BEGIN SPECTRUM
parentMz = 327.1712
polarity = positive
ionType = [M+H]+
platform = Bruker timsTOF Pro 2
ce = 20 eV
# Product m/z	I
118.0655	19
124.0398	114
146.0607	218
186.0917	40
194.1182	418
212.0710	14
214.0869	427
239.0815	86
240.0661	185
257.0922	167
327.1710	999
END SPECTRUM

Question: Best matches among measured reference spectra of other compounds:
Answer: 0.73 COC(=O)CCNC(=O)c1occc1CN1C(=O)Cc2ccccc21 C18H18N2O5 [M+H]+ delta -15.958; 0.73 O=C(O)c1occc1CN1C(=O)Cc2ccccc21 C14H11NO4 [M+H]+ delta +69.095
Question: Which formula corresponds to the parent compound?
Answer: C19H22N2O3
Question: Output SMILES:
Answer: N(C(=O)c1occc1CN1C(=O)Cc2ccccc21)C(C)C(C)C
Question: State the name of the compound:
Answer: N-(3-methylbutan-2-yl)-3-[(2-oxo-2,3-dihydro-1H-indol-1-yl)methyl]furan-2-carboxamide
